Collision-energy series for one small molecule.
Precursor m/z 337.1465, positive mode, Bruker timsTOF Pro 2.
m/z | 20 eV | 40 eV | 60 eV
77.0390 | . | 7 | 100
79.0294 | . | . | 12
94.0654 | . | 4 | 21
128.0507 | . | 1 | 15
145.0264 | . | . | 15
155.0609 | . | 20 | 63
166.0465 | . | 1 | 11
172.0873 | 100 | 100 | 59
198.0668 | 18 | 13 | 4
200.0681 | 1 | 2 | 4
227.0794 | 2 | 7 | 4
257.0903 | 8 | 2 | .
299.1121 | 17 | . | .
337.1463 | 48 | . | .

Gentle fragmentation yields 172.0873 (C10H10N3+) as the main ion, while stronger fragmentation makes 77.0390 (C6H5+) the main ion.
{"adduct": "[M+H]+", "fragments": "198.0668 C11H8N3O+; 172.0873 C10H10N3+; 155.0609 C10H7N2+; 145.0264 C7H3N3O+; 79.0294 C4H3N2+; 77.0390 C6H5+", "formula": "C19H17FN4O", "smiles": "O=C(NCCc1ccc(F)cc1)Nc1ccc(-c2ccccc2)nn1"}
